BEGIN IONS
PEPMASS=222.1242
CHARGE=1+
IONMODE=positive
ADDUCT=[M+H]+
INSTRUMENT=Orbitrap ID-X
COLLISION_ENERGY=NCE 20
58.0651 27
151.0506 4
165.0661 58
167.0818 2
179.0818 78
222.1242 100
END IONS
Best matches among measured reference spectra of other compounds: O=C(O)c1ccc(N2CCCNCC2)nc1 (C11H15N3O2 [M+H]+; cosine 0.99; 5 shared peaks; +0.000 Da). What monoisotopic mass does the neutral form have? 221.1164. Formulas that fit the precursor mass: C11H15N3O2 (+2.2 ppm), C8H16FN3O3 (-2.9 ppm). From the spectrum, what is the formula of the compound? C11H15N3O2. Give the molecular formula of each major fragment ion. 179.0818 C9H11N2O2+, 165.0661 C8H9N2O2+, 151.0506 C7H7N2O2+, 58.0651 C3H8N+. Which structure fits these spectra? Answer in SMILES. O=C(O)c1ccnc(N2CCCNCC2)c1.
